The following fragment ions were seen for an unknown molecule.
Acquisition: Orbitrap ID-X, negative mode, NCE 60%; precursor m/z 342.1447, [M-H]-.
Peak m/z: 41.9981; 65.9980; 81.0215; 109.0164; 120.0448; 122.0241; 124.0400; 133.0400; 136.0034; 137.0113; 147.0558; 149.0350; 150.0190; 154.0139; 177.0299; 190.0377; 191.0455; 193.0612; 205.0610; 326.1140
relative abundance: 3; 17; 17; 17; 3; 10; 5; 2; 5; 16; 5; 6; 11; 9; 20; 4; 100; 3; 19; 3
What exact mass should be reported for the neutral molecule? 343.1532
Which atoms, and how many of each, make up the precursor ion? C18H20N3O4-
Major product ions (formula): 205.0610 C10H9N2O3-, 191.0455 C9H7N2O3-, 177.0299 C8H5N2O3-, 109.0164 C5H3NO2-, 81.0215 C4H3NO-
What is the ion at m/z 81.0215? C4H3NO-
For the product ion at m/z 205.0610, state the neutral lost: C8H11NO
Q: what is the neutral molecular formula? C18H21N3O4
Ring/double-bond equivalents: 10
Which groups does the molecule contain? amide; methoxy; aniline nitrogen; benzene ring; pyridine; piperazine
Putative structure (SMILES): c1ccc(OC)cc1N1CCN(C(=O)c2c[nH]c(=O)cc2OC)CC1
